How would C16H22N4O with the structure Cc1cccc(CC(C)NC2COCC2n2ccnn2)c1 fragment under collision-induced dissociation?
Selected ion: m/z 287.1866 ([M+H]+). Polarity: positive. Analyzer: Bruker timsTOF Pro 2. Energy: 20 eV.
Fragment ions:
mz,intensity,formula
287.187,100,C16H23N4O+
105.071,97,C8H9+
127.088,65,
133.102,58,C10H13+
155.094,41,C6H11N4O+
259.182,22,
126.080,20,
86.061,11,C4H8NO+
218.154,4,C14H20NO+
202.136,2,
153.104,2,
